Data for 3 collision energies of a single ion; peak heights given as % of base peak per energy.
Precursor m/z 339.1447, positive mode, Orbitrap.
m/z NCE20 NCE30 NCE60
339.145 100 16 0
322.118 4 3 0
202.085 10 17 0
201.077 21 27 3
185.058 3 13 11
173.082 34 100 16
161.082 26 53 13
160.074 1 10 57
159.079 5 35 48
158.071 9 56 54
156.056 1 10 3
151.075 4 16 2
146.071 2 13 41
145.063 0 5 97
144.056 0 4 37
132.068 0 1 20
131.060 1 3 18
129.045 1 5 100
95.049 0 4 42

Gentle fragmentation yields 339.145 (C18H19N4O3+) as the main ion, while stronger fragmentation makes 129.045 (C8H5N2+) the main ion.
adduct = [M+H]+
fragments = 202.085 C10H10N4O+; 201.077 C10H9N4O+; 185.058 C10H7N3O+; 173.082 C9H9N4+; 161.082 C8H9N4+; 160.074 C8H8N4+; 159.079 C9H9N3+; 158.071 C9H8N3+
formula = C18H18N4O3
smiles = CCOc1ccccc1OCC(=O)NN=C1N=C(N)c2ccccc21
